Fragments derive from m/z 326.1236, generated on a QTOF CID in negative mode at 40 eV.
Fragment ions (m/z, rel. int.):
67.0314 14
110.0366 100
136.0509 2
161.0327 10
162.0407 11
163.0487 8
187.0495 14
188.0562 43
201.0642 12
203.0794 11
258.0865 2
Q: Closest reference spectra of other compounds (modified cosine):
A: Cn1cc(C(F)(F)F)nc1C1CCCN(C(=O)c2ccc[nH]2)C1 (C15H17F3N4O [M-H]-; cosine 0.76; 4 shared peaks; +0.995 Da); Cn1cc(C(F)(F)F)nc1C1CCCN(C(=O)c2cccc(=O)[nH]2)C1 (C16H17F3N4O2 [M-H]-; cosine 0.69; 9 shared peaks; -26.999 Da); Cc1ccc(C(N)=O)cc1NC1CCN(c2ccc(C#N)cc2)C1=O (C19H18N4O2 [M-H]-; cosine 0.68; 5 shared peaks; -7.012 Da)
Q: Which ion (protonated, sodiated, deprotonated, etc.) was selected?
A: [M-H]-
Q: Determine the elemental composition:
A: C14H16F3N5O
Q: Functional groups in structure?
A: amide, piperidine, imidazole, pyrazole, trifluoromethyl
Q: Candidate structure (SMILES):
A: FC(F)(F)c1cn(C)c(C2CCCN(C(=O)c3cc[nH]n3)C2)n1
